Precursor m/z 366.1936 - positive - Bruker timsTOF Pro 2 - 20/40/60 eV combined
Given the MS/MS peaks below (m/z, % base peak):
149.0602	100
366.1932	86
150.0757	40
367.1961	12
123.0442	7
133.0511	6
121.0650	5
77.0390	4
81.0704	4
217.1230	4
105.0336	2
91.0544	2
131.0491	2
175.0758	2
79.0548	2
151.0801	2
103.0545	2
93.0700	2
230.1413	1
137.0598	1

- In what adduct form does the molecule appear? [M+H]+
- Give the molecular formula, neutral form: C20H23N5O2
- Report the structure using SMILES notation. Cn1ncc2c(NCC3(c4ccc5c(c4)OCCO5)CCCC3)ncnc21
